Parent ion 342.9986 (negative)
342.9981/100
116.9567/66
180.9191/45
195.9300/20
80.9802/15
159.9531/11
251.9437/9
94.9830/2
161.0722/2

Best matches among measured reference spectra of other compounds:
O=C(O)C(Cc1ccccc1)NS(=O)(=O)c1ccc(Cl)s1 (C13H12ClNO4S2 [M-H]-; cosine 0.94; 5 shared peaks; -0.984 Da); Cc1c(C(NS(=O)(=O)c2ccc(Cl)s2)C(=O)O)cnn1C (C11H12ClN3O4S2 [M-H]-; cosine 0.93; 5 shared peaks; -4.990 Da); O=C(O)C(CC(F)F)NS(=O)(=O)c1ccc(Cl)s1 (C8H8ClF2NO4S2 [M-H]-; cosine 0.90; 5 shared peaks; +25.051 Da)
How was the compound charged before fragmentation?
[M-H]-
Exact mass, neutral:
344.0056
Provide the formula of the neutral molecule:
C13H13ClN2O3S2
MS2 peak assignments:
195.9300 C4H3ClNO2S2-; 180.9191 C4H2ClO2S2-; 159.9531 C4H2NO2S2-; 116.9567 C4H2ClS-; 80.9802 C4HS-
Annotation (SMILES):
NC(=O)C(Cc1ccccc1)NS(=O)(=O)c1ccc(Cl)s1
Which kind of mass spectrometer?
Bruker timsTOF Pro 2
Collision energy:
20/40/60 eV combined
CCS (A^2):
169.7
